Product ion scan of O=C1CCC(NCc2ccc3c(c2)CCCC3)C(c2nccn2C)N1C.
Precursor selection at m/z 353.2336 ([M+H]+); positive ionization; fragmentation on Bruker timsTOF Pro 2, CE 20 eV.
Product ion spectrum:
large: 353.2339 [C21H29N4O+],322.1921 [C20H24N3O+],145.1017 [C11H13+]
medium: 271.1801 [C17H23N2O+],227.1550 [C15H19N2+],83.0605 [C4H7N2+]
small: 228.1374 [C15H18NO+],209.1400 [C10H17N4O+],192.1141 [C10H14N3O+],178.0978 [C9H12N3O+],126.1027 [C6H12N3+]
